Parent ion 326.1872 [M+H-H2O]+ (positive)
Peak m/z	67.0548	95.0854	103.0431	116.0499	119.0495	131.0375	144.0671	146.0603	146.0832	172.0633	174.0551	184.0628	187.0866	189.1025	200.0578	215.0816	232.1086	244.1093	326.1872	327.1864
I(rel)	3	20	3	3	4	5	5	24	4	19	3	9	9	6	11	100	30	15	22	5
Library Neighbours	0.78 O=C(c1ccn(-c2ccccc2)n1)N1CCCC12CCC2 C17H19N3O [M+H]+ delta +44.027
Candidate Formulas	C12H31ClN5O2P (+0.3 ppm), C19H25N3O3 (+2.6 ppm), C9H23F2N9O3 (+3.8 ppm), C17H24F3N3O (+9.7 ppm); 40 CHNOPSFCl formulas within 10 ppm
Formula	C19H25N3O3
Precursor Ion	C19H24N3O2+
Fragments	232.1086 C12H14N3O2+, 215.0816 C12H11N2O2+, 95.0854 C7H11+
Name	N-[(1-hydroxy-2-methylcyclopentyl)methyl]-1-(4-methoxyphenyl)-5-methyl-1H-pyrazole-3-carboxamide
Smiles	COc1ccc(-n2nc(C(=O)NCC3(O)CCCC3C)cc2C)cc1
Instrument	Bruker timsTOF Pro 2
Collision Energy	stepped 20/40/60 eV
Ccs	182.2
